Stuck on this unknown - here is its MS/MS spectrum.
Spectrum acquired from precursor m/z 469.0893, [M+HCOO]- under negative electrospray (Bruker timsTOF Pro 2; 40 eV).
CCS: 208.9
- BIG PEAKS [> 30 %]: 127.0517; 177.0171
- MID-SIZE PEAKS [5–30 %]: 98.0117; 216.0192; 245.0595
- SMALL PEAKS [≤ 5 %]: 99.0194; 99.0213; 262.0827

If [M+HCOO]- is correct, the neutral compound is 469.0893 - 44.9982 = 424.0911 Da.
Accurate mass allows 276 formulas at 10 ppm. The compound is C19H21FN2O4S2 (-3.7 ppm, 10 rings plus double bonds).
Fragment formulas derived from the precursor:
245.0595 C9H13N2O4S-, loss of C11H9FO2S
127.0517 C5H7N2O2-, loss of C15H15FO4S2
Annotation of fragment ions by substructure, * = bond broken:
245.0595 *C(=O)N(CC)CC(=O)NC1CCS(=O)(=O)C1
127.0517 *NC(=O)CN(CC)C(*)=O
The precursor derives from N-(1,1-dioxo-1lambda6-thiolan-3-yl)-2-{N-ethyl-1-[5-(4-fluorophenyl)thiophen-2-yl]formamido}acetamide (C19H21FN2O4S2), SMILES CCN(CC(=O)NC1CCS(=O)(=O)C1)C(=O)c1ccc(-c2ccc(F)cc2)s1.
